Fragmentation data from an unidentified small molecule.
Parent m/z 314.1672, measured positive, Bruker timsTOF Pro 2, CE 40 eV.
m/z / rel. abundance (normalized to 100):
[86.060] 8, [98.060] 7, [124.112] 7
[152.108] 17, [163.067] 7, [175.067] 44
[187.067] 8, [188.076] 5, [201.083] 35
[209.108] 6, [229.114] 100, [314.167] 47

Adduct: [M+H]+
Formula: C18H20FN3O
Groups: lactam, aniline nitrogen, benzene ring, pyridine, piperidine, aryl fluoride
Smiles: O=C1CCCN1C1CCCN(c2ccnc3cc(F)ccc23)C1
